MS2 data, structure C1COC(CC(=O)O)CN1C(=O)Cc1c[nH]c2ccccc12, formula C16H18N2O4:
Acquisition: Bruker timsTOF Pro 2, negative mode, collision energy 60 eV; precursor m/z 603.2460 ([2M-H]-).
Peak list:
mz <- c(100.0768, 128.0510, 130.0665, 144.0665, 156.0453, 174.0553, 257.1297, 301.1198)
intensity <- c(4, 21, 23, 96, 44, 46, 100, 47)
annotation <- c("C5H10NO-", "C9H6N-", "C9H8N-", "C6H10NO3-", "C10H6NO-", NA, "C15H17N2O2-", "C16H17N2O4-")
Collision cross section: 239.3
